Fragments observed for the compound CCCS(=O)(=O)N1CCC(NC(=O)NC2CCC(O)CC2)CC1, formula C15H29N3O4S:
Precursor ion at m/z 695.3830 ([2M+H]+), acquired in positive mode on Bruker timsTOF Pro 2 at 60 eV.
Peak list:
> 30 % at m/z 190.090 [C8H16NO2S+], 136.043 [C4H10NO2S+].
5–30 % at m/z 84.081 [C5H10N+], 116.107 [C6H14NO+].
≤ 5 % at m/z 126.127, 192.084, 209.110, 138.038 [C7H8NS+], 83.072 [C5H9N+], 191.087, 148.042 [C5H10NO2S+], 81.071 [C6H9+].
Collision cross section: 270.8
